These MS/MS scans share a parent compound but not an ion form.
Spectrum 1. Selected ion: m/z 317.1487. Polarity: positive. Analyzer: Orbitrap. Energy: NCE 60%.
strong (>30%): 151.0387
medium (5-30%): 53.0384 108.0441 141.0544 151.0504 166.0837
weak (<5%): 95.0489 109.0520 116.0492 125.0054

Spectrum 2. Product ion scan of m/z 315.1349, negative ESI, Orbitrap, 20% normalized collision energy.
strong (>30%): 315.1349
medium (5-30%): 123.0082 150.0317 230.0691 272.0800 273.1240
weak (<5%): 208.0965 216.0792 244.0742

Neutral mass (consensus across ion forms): 316.1414 from 317.1487 as [M+H]+, 316.1422 from 315.1349 as [M-H]-
formula	C17H20N2O4
fragments	from the [M-H]- precursor, 273.1240 C15H17N2O3-, 272.0800 C14H12N2O4-, 230.0691 C12H10N2O3-, 150.0317 C8H6O3-
smiles	COc1cc(C(=O)NN=Cc2ccc(C)o2)ccc1OC(C)C
